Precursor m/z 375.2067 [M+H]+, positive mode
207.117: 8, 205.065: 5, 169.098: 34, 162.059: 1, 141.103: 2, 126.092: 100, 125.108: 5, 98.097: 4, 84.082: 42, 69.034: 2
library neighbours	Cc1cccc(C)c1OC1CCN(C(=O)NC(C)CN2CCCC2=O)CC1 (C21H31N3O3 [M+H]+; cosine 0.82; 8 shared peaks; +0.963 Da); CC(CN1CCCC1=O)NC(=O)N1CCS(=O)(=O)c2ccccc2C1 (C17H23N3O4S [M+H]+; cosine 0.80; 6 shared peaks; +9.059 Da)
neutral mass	374.1988
formula	C16H30N4O4S
smiles	CCN(C1CCN(C(=O)NC(C)CN2CCCC2=O)CC1)S(C)(=O)=O
name	4-(N-ethylmethanesulfonamido)-N-[1-(2-oxopyrrolidin-1-yl)propan-2-yl]piperidine-1-carboxamide
instrument	Bruker timsTOF Pro 2
collision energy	40 eV
ccs	183.0
